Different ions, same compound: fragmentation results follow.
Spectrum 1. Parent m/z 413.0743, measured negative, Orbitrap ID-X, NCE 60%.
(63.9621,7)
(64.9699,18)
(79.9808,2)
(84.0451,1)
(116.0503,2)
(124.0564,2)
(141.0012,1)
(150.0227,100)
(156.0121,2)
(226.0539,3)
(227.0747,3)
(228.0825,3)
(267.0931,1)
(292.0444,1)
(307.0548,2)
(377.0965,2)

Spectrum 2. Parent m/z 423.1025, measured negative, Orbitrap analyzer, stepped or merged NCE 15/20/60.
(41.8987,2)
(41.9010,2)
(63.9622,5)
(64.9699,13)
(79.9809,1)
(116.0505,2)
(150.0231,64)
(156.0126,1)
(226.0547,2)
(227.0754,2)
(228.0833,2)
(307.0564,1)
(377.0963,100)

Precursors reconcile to 378.1049 from 413.0743 as [M+Cl]-; 378.1043 from 423.1025 as [M+HCOO]-.
Formula: C18H19FN2O4S
Fragments: from the [M+HCOO]- precursor, 377.0963 C18H18FN2O4S-, 150.0231 C4H8NO3S-, 64.9699 HO2S-, 63.9622 O2S-
Smiles: Cc1cc(NC(=O)c2cccc(S(=O)(=O)NC3CCOC3)c2)ccc1F
